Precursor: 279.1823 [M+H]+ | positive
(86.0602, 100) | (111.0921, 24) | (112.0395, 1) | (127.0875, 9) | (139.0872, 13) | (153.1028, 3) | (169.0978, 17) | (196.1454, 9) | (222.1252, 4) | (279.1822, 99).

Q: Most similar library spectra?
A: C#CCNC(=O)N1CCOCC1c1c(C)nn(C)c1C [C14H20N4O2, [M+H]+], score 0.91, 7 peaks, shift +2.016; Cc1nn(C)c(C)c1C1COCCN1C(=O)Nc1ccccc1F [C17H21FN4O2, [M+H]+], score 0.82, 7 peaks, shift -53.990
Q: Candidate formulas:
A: C11H23FN4O3 (-1.4 ppm), C14H22N4O2 (+2.7 ppm), C14H30OS2 (+4.4 ppm), C9H23ClN8 (+5.8 ppm), C11H26N4O2S (-9.4 ppm); 8 CHNOPSFCl formulas within 10 ppm
Q: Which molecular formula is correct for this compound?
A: C14H22N4O2
Q: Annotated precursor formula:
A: C14H23N4O2+
Q: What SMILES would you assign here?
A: Cc1nn(C)c(C)c1C1COCCN1C(=O)NC1CC1
Q: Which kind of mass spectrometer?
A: Bruker timsTOF Pro 2
Q: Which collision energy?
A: 20 eV
Q: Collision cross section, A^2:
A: 166.5
